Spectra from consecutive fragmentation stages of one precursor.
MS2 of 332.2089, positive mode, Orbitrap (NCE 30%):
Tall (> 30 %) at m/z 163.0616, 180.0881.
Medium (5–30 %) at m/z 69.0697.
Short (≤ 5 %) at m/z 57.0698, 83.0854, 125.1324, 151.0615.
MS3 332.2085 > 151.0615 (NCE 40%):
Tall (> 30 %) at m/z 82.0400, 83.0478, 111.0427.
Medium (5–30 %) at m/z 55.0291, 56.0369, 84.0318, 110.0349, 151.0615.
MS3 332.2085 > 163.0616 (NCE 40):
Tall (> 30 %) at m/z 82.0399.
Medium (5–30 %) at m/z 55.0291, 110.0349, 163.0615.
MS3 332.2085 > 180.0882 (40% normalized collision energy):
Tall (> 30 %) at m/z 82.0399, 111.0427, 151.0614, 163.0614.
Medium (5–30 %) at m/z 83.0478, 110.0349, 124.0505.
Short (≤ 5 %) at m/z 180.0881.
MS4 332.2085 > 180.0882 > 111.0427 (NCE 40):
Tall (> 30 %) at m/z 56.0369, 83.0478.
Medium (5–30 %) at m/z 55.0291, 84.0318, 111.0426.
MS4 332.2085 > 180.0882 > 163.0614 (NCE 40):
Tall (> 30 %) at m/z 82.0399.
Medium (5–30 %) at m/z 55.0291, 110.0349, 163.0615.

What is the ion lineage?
C17H26N5O2+ -(C11H19NO)-> C6H7N4O+
C17H26N5O2+ -(C10H19NO)-> C7H7N4O+
C17H26N5O2+ -(C10H16O)-> C7H10N5O+ -(H3N)-> C7H7N4O+
Which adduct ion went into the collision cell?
[M+H]+
Which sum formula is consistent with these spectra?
C17H25N5O2
Elucidated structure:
C1CC(C(C)C)CCC1C(=O)NCCc1nnc2c(=O)[nH]ccn12
Name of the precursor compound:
(1r,4r)-N-(2-{8-oxo-7H,8H-[1,2,4]triazolo[4,3-a]pyrazin-3-yl}ethyl)-4-(propan-2-yl)cyclohexane-1-carboxamide
